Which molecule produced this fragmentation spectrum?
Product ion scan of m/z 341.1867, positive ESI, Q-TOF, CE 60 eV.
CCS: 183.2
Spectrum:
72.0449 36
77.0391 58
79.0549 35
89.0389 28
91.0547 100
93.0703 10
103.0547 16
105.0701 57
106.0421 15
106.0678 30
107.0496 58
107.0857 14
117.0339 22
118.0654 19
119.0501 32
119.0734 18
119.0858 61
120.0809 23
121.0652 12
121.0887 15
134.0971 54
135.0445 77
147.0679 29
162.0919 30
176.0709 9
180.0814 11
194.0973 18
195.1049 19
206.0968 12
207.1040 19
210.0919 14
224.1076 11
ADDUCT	[M+H]+
NEUTRAL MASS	340.1787
FRAGMENTS	135.0445 C8H7O2+, 107.0496 C7H7O+, 105.0701 C8H9+, 91.0547 C7H7+, 77.0391 C6H5+
FORMULA	C20H24N2O3
RDBE	10
SMILES	CN(C)C(=O)c1ccc(C)c(OCC(=O)Nc2ccc(C)c(C)c2)c1
